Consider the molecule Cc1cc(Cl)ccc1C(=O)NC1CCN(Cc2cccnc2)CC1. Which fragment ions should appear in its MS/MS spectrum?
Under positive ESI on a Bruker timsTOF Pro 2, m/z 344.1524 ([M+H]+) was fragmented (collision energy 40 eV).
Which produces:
175.123:12 153.011:100 125.016:22 94.065:61 92.050:24 82.065:30
CCS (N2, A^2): 183.8
